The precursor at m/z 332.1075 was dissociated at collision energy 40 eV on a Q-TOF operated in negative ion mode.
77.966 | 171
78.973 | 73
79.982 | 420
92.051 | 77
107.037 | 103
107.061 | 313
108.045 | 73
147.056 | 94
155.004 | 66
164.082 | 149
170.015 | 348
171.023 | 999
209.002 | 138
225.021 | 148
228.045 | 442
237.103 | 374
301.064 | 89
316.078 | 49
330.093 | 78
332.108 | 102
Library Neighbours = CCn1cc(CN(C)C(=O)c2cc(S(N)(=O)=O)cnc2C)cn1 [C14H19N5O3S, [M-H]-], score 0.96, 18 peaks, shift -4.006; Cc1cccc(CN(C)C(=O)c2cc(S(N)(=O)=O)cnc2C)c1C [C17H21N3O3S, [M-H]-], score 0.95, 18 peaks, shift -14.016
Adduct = [M-H]-
Formula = C16H19N3O3S
Fragments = 237.103 C15H13N2O-; 171.023 C6H7N2O2S-; 79.982 H2NO2S-
Groups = amide; sulfonamide; benzene ring; pyridine
Smiles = Cc1ccc(CN(C)C(=O)c2cc(S(N)(=O)=O)cnc2C)cc1
Name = N,2-dimethyl-N-[(4-methylphenyl)methyl]-5-sulfamoylpyridine-3-carboxamide
